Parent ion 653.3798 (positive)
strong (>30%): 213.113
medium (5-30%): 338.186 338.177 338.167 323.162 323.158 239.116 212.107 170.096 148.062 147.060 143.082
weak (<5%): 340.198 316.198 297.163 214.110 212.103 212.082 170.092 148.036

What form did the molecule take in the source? [2M+Na]+
Neutral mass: 315.1947
Formula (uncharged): C18H25N3O2
Assign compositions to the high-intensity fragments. 170.096 C12H12N+, 170.092 C7H12N3O2+
Resolved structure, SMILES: CCc1ccc(C(C)NC(=O)COc2c(C)nn(C)c2C)cc1
MS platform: Bruker timsTOF Pro 2
Which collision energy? 60 eV
CCS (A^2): 264.4
